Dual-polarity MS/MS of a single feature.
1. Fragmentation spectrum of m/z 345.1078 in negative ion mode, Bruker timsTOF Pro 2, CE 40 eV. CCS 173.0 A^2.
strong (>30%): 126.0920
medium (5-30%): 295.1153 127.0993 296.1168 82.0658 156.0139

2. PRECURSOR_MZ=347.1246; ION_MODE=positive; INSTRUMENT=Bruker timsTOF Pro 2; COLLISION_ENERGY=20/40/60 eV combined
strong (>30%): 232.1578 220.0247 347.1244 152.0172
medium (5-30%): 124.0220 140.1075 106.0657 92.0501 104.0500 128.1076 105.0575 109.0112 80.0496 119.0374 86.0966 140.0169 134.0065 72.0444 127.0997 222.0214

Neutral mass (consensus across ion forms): 346.1151 from 345.1078 as [M-H]-; 346.1173 from 347.1246 as [M+H]+
1. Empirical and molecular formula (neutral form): C15H20F2N2O3S
2. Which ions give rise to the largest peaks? from the [M+H]+ precursor, 220.0247 C8H8F2NO2S+; 140.1075 C8H14NO+; 124.0220 C6H6NS+; 106.0657 C7H8N+; 104.0500 C7H6N+
3. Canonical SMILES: O=C(CCNc1ccccc1S(=O)(=O)C(F)F)NC1CCCC1
